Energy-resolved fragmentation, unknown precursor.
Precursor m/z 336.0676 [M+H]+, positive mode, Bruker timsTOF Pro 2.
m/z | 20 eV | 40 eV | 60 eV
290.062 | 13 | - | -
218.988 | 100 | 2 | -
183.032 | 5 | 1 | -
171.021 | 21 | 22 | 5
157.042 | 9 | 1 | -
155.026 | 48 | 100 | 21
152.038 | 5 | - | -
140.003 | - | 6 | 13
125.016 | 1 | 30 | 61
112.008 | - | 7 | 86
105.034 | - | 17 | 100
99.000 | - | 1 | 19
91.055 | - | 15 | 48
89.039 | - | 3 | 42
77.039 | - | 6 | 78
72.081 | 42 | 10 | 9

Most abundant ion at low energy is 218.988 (C8H8ClO3S+); at high energy it is 105.034 (C7H5O+).
{"formula": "C13H18ClNO5S", "smiles": "CCCN(CC(=O)O)S(=O)(=O)c1cc(Cl)c(OC)cc1C", "name": "2-(N-propyl-5-chloro-4-methoxy-2-methylbenzenesulfonamido)acetic acid"}
